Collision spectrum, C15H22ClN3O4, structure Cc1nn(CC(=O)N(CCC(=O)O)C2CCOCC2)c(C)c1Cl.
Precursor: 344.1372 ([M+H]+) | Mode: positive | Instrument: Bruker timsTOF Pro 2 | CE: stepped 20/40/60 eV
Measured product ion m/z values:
|m/z|rel. int.|
|---:|---:|
|344.137|100|
|143.038|65|
|260.080|63|
|242.070|15|
|188.059|15|
|200.059|11|
|272.080|9|
|254.106|8|
|272.116|6|
|326.126|6|
|233.109|6|
|85.066|4|
|171.032|3|
|170.049|3|
Ion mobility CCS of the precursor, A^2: 178.6
